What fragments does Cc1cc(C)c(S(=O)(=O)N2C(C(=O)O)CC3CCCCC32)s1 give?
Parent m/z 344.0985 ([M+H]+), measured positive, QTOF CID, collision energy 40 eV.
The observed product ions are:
77.0394: 7.5% C6H5+
79.0549: 7.8% C6H7+
81.0706: 17.0% C6H9+
99.0270: 19.5% C5H7S+
111.0269: 41.1% C6H7S+
124.1125: 31.0% C8H14N+
127.0218: 65.8%
174.9886: 100.0% C6H7O2S2+
Ion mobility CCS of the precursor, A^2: 169.8
